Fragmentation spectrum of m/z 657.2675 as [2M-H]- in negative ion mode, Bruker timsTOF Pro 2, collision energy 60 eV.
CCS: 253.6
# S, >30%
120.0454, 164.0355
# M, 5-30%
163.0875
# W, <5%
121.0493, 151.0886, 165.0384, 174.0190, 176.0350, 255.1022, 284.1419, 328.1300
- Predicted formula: C17H19N3O4
- Top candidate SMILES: CCc1n[nH]c(=O)c(CNC(=O)c2cccc(C(=O)O)c2)c1CC
